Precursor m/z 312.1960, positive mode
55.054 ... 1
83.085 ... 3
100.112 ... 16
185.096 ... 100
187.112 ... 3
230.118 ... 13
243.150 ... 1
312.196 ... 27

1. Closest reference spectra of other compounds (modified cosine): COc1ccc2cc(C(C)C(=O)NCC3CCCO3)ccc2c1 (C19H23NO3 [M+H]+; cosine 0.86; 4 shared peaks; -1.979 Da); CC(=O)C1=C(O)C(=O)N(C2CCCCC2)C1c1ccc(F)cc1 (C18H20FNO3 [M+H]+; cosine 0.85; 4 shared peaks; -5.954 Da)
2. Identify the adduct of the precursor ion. [M+H]+
3. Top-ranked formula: C20H25NO2
4. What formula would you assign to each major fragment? 230.118 C14H16NO2+; 185.096 C13H13O+; 100.112 C6H14N+
5. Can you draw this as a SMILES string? COc1ccc2cc(C(C)C(=O)NC3CCCCC3)ccc2c1
6. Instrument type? Orbitrap ID-X
7. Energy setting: NCE 30%
